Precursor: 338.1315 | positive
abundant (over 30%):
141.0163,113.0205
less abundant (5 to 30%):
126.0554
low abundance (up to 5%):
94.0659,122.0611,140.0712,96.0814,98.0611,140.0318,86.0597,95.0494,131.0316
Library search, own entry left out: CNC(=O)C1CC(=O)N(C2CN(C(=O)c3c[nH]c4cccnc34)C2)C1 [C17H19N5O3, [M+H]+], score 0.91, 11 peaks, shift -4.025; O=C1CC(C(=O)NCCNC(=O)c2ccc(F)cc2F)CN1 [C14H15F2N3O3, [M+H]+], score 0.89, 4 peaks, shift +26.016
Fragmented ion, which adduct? [M+H]+
What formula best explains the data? C16H17F2N3O3
Going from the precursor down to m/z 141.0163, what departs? C9H15N3O2
What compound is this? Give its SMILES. CNC(=O)C1CC(=O)N(C2CN(C(=O)c3ccc(F)cc3F)C2)C1
MS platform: Bruker timsTOF Pro 2
CE: 60 eV
Collision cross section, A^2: 170.0
